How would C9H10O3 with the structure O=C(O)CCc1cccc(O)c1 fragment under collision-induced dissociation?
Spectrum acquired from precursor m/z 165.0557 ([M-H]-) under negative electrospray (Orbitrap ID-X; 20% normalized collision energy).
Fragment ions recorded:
106.0421 : 2% "C7H6O-" / 119.0500 : 43% "C8H7O-" / 121.0291 : 2% / 121.0657 : 100% "C8H9O-" / 165.0556 : 20% "C9H9O3-"
